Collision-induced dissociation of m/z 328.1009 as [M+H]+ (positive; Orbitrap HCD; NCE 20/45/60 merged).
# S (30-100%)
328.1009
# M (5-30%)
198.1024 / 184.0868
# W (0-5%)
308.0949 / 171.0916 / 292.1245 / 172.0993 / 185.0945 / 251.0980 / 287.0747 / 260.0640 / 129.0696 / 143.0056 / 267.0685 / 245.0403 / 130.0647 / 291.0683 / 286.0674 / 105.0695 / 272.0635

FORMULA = C18H15ClFN3
SMILES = Cc1ccc2c(c1)-c1cc(C)nn1C(c1c(F)cccc1Cl)N2
NAME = 5-(2-chloro-6-fluorophenyl)-2,9-dimethyl-5,6-dihydropyrazolo[1,5-c]quinazoline
